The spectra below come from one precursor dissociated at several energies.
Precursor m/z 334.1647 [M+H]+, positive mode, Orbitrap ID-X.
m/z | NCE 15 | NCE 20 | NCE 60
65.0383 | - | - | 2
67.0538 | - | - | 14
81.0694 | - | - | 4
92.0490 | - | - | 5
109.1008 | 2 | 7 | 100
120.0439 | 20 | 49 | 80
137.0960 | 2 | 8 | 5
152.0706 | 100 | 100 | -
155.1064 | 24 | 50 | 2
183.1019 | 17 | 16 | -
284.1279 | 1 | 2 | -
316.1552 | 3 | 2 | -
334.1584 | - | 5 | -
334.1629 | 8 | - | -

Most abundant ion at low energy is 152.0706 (C8H10NO2+); at high energy it is 109.1008 (C8H13+).
FORMULA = C18H23NO5
SMILES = COC(=O)c1ccccc1NC(=O)C1CCC(C)(C(=O)O)C1(C)C
NAME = Benzoic acid, 2-[(3-carboxy-2,2,3-trimethylcyclopentanecarbonyl)amino]-, methyl ester
